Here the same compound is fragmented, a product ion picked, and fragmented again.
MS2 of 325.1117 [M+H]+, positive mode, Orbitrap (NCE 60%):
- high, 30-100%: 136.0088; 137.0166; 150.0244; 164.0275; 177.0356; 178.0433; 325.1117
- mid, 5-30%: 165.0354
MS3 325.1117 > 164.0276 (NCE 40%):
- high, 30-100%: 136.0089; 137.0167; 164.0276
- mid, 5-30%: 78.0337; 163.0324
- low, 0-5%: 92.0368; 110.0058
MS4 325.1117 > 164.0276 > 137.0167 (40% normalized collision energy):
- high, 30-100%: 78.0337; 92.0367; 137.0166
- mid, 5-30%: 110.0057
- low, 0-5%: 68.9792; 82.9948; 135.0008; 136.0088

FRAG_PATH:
C17H17N4OS+ -(C10H11NO)-> C7H6N3S+ -(CHN)-> C6H5N2S+
Formula: C17H16N4OS
Smiles: n1c(N2CCN(Cc3ccccc3)C(=O)C2)sc2ccncc12
